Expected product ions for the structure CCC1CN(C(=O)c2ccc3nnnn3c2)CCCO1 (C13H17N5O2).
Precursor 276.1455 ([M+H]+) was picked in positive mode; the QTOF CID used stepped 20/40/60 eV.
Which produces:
70.0665: I = 8 [C4H8N+]
80.0508: I = 5 [C5H6N+]
84.0456: I = 33 [C4H6NO+]
91.0302: I = 13
93.0458: I = 14
98.0609: I = 13 [C5H8NO+]
107.0612: I = 18
112.1138: I = 5 [C7H14N+]
119.0247: I = 81
121.0408: I = 49
126.0923: I = 100 [C7H12NO+]
128.1079: I = 25 [C7H14NO+]
147.0921: I = 9
154.0869: I = 7 [C8H12NO2+]
162.0665: I = 10
165.1026: I = 5
190.0982: I = 19
220.1454: I = 10
248.1396: I = 14
276.1452: I = 22 [C13H18N5O2+]
